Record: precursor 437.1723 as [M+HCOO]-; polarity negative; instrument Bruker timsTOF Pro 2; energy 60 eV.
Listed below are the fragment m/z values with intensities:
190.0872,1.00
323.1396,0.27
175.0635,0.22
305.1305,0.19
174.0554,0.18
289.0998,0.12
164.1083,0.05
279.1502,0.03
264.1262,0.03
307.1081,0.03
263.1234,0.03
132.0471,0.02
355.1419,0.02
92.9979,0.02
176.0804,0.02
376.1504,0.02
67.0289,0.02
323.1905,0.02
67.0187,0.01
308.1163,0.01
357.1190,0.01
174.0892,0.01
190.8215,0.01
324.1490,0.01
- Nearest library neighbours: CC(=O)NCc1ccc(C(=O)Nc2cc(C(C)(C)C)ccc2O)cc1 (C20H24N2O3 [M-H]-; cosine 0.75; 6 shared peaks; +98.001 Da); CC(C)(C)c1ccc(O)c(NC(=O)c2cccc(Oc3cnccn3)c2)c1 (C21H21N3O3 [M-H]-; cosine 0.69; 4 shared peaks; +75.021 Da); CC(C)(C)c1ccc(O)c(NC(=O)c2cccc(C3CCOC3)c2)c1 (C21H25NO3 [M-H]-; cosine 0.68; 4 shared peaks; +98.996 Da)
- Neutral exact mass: 392.1736
- Possible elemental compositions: C23H24N2O4 (+1.2 ppm), C16H21F5N6 (-1.8 ppm), C20H28ClF3O2 (+2.8 ppm), C16H32F3O3PS (-5.3 ppm); 110 CHNOPSFCl formulas within 10 ppm
- What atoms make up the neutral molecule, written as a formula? C23H24N2O4
- SMILES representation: Cc1ccc(C(=O)Nc2cc(C(C)(C)C)ccc2O)cc1NC(=O)c1ccco1
